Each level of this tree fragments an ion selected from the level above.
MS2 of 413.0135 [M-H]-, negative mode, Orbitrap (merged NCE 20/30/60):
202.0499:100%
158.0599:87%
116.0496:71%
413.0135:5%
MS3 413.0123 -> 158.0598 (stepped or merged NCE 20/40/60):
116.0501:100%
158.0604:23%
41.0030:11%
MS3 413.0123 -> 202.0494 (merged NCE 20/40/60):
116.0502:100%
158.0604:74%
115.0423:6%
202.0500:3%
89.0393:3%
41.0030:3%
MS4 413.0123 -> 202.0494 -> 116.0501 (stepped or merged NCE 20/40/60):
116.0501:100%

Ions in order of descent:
C19H14BrN2O4- -(C8H6BrNO)-> C11H8NO3- -(C3H2O3)-> C8H6N-
formula	C19H15BrN2O4
smiles	CC(=O)c1cc(C(=O)OCC(=O)Nc2cccc(Br)c2)c2ccccn12
